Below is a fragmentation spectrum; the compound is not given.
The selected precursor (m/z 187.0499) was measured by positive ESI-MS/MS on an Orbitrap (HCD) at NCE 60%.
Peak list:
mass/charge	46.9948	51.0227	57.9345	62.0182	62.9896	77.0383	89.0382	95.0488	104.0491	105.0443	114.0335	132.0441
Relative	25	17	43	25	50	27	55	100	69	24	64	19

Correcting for [M+H-H2O]+, the parent compound comes out at 187.0499 + 17.0033 = 204.0532 Da.
Filtering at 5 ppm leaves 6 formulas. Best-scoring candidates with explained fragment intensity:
C10H8N2O3 -1.5 ppm, 72%
C7H12ClF3O +1.5 ppm, 0%
C6H12F3O2P +2.4 ppm, 0%
C5H9ClN6O +2.7 ppm, 3%
C5H8F4N2O2 +4.9 ppm, 0%
The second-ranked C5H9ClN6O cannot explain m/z 104.0491, whereas C10H8N2O3 assigns it as C7H6N+.
Going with C10H8N2O3 here - most fragments fit it, -1.5 ppm off, RDBE 8.
Fragments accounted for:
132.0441 C8H6NO+, loss of C2HNO
114.0335 C8H4N+, loss of C2H3NO2
104.0491 C7H6N+, loss of C3HNO2
89.0382 C7H5+, loss of C3H2N2O2
77.0383 C6H5+, loss of C4H2N2O2; phenyl
Cleaved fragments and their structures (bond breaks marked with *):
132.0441 *NC(=O)C(*)c1ccccc1
89.0382 *C(*)c1ccccc1
77.0383 *c1ccccc1
The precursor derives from 5-oxo-4-phenyl-4,5-dihydro-1H-pyrazole-3-carboxylic acid (C10H8N2O3), SMILES O=C(O)C1=NNC(=O)C1c1ccccc1.
